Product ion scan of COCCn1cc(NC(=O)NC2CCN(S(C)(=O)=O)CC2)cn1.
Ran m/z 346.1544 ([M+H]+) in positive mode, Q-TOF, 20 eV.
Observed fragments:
BEGIN PEAKS
[142.098:941] C6H12N3O+,
[162.059:292] C6H12NO2S+,
[168.077:300] C7H10N3O2+,
[179.085:316] C6H15N2O2S+,
[205.065:21] C7H13N2O3S+,
[346.155:999] C13H24N5O4S+
END PEAKS
